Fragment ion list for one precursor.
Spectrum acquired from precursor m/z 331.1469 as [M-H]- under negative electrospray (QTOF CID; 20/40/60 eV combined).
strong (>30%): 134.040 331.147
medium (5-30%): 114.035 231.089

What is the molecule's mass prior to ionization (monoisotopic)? 332.1536. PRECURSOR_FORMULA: C18H20FN2O3-. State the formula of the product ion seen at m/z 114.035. C8H4N-. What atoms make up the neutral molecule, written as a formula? C18H21FN2O3. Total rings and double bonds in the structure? 9. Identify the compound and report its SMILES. O=C(NC1CCOC2(CCOCC2)C1)c1cc2cc(F)ccc2[nH]1.
